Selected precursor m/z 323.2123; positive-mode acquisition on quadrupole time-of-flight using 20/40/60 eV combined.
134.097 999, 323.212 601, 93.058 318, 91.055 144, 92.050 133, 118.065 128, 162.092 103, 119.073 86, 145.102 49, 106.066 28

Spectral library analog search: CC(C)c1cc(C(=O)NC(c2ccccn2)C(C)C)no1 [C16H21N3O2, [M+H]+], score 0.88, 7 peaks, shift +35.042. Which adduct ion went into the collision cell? [M+H]+. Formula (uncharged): C21H26N2O. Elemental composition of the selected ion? C21H27N2O+. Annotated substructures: amide; benzene ring; pyridine. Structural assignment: CCCC(C(=O)NCC1(c2ccccc2)CCC1)c1ccccn1.
